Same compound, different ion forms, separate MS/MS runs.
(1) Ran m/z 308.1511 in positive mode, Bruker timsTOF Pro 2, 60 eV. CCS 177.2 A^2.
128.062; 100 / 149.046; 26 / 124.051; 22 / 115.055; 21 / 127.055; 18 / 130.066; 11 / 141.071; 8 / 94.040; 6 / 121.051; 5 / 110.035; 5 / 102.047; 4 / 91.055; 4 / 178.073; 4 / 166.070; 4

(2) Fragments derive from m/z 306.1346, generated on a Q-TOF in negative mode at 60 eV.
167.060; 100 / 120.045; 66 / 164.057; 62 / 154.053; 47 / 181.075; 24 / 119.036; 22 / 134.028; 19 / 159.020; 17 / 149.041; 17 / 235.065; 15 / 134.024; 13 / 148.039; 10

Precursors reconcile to 307.1438 from 308.1511 as [M+H]+, 307.1419 from 306.1346 as [M-H]-.
Formula: C17H17N5O
Fragments: from the [M-H]- precursor, 164.057 C6H6N5O-; 159.020 C6HN5O-; 148.039 C6H4N4O-; 134.024 C5H2N4O-; 119.036 C5H3N4-
Smiles: Cn1ncc2c(=O)[nH]c(N3Cc4ccccc4C4(CC4)C3)nc21
